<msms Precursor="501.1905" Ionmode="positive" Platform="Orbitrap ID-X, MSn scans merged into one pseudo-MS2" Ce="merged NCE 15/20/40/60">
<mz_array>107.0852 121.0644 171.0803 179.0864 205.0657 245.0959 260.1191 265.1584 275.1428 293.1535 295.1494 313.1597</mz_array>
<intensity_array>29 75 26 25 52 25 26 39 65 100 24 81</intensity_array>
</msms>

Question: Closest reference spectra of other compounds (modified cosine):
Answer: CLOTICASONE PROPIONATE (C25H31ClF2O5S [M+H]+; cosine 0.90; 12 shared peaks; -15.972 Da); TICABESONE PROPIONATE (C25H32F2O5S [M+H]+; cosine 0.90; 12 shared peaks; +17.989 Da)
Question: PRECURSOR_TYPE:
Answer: [M+H]+
Question: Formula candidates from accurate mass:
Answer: C21H30F2N6O2S2 (-1.5 ppm), C25H31F3O5S (-2.4 ppm), C19H21F5N10O (+2.5 ppm), C31H24N4O3 (-3.2 ppm), C25H29ClF4N2O2 (-4.3 ppm); 192 CHNOPSFCl formulas within 5 ppm
Question: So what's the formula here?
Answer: C25H31F3O5S
Question: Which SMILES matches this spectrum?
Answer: CCC(=O)OC1(C(=O)SCF)C(C)CC2C3CC(F)C4=CC(=O)C=CC4(C)C3(F)C(O)CC21C
Question: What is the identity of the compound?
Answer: Fluticasone propionate
